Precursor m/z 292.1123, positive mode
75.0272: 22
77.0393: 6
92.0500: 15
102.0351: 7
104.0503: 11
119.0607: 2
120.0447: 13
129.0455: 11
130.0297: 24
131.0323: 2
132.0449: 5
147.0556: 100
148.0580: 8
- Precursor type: [M+H]+
- Exact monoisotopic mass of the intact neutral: 291.1041
- Formula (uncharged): C14H17N3O2S
- Telltale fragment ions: 77.0393 = phenyl
- What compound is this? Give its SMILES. CSC(C)C(=O)N(C)Cc1nc2ccccc2c(=O)[nH]1
- MS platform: Bruker timsTOF Pro 2
- Collision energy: 60 eV
- Collision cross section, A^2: 166.2
